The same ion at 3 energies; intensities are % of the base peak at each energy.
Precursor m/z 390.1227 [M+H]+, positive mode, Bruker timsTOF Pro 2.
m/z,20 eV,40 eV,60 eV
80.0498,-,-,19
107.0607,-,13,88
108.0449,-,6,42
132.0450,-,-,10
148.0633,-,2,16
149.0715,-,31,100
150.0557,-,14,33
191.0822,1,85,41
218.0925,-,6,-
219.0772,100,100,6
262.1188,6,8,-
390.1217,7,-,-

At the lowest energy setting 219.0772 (C11H11N2O3+) is the base peak; at the highest, 149.0715 (C8H9N2O+) is.
Fragments: 219.0772 C11H11N2O3+; 191.0822 C10H11N2O2+; 149.0715 C8H9N2O+
Formula: C19H20ClN3O4
Smiles: O(CCNC(=O)c1cc(NC(C)=O)cc(NC(C)=O)c1)c1ccc(Cl)cc1
